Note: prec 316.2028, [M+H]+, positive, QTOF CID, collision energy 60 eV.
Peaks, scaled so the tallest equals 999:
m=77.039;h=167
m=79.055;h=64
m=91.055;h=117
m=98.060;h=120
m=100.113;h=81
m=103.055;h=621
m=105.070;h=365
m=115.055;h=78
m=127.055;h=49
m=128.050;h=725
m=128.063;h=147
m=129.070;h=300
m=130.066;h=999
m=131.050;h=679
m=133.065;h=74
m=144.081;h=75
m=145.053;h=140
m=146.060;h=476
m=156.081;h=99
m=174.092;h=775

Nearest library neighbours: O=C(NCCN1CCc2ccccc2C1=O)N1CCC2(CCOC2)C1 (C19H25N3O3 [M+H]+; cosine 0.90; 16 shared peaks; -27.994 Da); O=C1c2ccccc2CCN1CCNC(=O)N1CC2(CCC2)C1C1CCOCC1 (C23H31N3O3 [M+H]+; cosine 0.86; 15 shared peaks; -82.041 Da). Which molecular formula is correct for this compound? C18H25N3O2. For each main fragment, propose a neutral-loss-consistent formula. 174.092 C11H12NO+, 146.060 C9H8NO+, 131.050 C9H7O+, 130.066 C9H8N+, 129.070 C10H9+, 128.050 C9H6N+, 105.070 C8H9+, 103.055 C8H7+. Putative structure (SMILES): C=C(C)CN(CC)C(=O)NCCN1CCc2ccccc2C1=O.
